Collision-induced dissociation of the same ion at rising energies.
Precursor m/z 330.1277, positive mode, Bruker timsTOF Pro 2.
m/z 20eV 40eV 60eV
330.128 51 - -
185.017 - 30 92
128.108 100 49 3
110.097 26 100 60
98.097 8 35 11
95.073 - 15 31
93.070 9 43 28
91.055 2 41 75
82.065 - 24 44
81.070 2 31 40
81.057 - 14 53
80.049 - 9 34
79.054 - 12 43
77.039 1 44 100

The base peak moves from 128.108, C7H14NO+, at the lowest energy to 77.039, C6H5+, at the highest.
ADDUCT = [M+H]+
FRAGMENTS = 185.017 C10H5N2S+; 128.108 C7H14NO+; 110.097 C7H12N+; 98.097 C6H12N+; 95.073 C6H9N+; 93.070 C7H9+; 91.055 C7H7+; 82.065 C5H8N+
FORMULA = C17H19N3O2S
SMILES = c1cccc(-c2nscc2NC(=O)NC2CCOC2C2CC2)c1
NAME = rac-3-[(2R,3S)-2-cyclopropyloxolan-3-yl]-1-(3-phenyl-1,2-thiazol-4-yl)urea
